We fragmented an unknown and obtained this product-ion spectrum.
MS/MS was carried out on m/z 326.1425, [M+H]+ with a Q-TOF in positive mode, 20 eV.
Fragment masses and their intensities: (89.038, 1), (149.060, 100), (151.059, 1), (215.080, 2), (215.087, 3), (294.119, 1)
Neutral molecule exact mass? 325.1348. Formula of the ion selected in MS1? C16H24NO4S+. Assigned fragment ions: 149.060 C9H9O2+. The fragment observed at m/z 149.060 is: C9H9O2+. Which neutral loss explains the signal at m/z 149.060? C7H15NO2S. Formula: C16H23NO4S. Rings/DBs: 6. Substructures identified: amide, sulfone, methoxy, benzene ring. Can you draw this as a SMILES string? CCCN(C(=O)c1ccc(COC)cc1)C1CCS(=O)(=O)C1.
